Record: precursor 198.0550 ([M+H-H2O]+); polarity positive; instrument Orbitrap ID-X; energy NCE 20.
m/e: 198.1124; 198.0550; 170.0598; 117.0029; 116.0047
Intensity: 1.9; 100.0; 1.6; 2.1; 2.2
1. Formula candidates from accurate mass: C12H9NO3 (+0.2 ppm), C10H11F2NS (+1.2 ppm), C7H10ClN5O (+4.2 ppm); 6 CHNOPSFCl formulas within 5 ppm
2. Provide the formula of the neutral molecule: C12H9NO3
3. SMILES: O=C(O)c1ccccc1Oc1ccccn1
4. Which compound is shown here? 2-(pyridin-2-yloxy)benzoic acid
